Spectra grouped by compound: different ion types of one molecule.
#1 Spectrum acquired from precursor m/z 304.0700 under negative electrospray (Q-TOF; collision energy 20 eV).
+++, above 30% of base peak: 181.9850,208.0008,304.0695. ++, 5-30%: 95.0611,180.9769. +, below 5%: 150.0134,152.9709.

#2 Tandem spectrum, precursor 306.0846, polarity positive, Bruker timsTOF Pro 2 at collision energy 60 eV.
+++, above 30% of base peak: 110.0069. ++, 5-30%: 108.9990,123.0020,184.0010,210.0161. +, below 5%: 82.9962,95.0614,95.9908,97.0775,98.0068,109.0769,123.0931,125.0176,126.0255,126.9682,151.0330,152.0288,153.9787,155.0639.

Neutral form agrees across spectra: 305.0773 from 304.0700 as [M-H]-, 305.0773 from 306.0846 as [M+H]+.
- Elemental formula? C13H15N5S2
- Major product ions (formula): from the [M+H]+ precursor, 210.0161 C8H8N3S2+, 184.0010 C6H6N3S2+, 155.0639 C7H11N2S+, 109.0769 C6H9N2+, 82.9962 C4H3S+
- Propose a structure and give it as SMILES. c1c(C)nn(CCSc2nnc(-c3cccs3)[nH]2)c1C
